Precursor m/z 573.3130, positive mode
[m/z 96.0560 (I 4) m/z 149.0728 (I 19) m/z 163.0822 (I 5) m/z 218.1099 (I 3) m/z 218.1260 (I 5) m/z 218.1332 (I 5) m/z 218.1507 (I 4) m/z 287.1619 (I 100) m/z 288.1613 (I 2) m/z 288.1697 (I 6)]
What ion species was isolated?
[2M+H]+
Empirical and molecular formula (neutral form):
C14H18N6O
Q: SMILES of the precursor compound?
n1ncn2c1C(C)N(C(=O)c1cc(C3CC3)nn1C)CC2
Compound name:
3-cyclopropyl-1-methyl-5-{8-methyl-5H,6H,7H,8H-[1,2,4]triazolo[4,3-a]pyrazine-7-carbonyl}-1H-pyrazole
Which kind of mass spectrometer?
Bruker timsTOF Pro 2
Which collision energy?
stepped 20/40/60 eV
Collision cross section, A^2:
238.0
